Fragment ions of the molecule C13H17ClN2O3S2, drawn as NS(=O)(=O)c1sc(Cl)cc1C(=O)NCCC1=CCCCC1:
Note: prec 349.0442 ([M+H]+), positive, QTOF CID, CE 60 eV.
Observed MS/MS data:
67.0544/0.458,81.0700/0.172,87.9950/0.560,
104.9561/1.000,109.1011/0.178,131.9671/0.342,
147.9621/0.231,223.9236/0.586
